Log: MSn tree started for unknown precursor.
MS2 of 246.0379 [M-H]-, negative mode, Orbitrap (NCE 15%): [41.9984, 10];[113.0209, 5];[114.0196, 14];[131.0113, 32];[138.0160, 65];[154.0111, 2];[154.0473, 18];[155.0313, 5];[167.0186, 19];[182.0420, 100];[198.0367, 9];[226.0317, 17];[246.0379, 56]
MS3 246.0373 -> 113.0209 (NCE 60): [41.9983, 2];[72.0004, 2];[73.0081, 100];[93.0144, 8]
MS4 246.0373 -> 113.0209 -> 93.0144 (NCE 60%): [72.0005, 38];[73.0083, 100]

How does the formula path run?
C10H7F3NO3- -(C4H4FNO3)-> C6H3F2- -(FH)-> C6H2F-
1. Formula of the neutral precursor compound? C10H8F3NO3
2. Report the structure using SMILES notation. CC(NC(=O)c1ccc(F)c(F)c1F)C(=O)O
